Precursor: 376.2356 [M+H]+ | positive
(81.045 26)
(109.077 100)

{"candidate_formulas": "C18H34ClN3O3 (-1.5 ppm), C17H26FN9 (-3.2 ppm), C19H29N5O3 (+3.4 ppm), C14H27F2N9O (-6.2 ppm), C17H28F3N5O (+9.9 ppm); 27 CHNOPSFCl formulas within 10 ppm", "formula": "C19H29N5O3", "fragments": "109.077 C6H9N2+; 81.045 C4H5N2+", "smiles": "CCn1cc(CN2CCC(OC)(c3nc(C4CCOCC4)no3)CC2)cn1", "instrument": "Bruker timsTOF Pro 2", "collision_energy": "40 eV", "ccs": "198.3"}
